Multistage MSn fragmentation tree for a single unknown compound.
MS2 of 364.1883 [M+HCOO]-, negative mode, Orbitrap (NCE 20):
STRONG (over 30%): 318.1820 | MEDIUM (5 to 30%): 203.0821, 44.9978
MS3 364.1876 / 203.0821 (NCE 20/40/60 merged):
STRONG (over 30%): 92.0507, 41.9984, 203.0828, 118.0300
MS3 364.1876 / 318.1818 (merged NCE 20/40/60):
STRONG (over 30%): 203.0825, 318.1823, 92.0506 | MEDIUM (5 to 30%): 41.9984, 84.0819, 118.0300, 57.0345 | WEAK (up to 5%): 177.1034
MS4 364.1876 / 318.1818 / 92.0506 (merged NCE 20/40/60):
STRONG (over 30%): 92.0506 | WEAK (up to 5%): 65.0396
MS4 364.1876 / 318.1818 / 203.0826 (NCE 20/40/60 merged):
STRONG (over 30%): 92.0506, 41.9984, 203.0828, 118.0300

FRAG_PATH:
C18H26N3O5-, minus C7H15NO3 gives C11H11N2O2-
C18H26N3O5-, minus CH2O2 gives C17H24N3O3-, minus C11H18N2O3 gives C6H6N-
C18H26N3O5-, minus CH2O2 gives C17H24N3O3-, minus C6H13NO gives C11H11N2O2-
{"formula": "C17H25N3O3", "smiles": "CCCNC(=O)c1cccc(NC(=O)N2CCOCC(C)C2)c1"}
